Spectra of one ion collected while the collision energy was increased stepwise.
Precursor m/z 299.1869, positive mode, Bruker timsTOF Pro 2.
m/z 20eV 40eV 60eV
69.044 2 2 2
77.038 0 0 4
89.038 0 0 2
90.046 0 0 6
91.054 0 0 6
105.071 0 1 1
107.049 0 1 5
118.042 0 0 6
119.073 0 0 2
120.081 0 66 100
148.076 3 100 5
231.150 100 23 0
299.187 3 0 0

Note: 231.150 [C14H19N2O+] is the top peak at low CE, replaced by 120.081 [C8H10N+] once the energy is high.
- Selected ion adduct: [M+H]+
- Anyone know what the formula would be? C17H22N4O
- Output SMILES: c1c[nH]c(C2CCCCN2Cc2ccc(C(=O)NC)cc2)n1
- Annotated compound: 4-{[2-(1H-imidazol-2-yl)piperidin-1-yl]methyl}-N-methylbenzamide
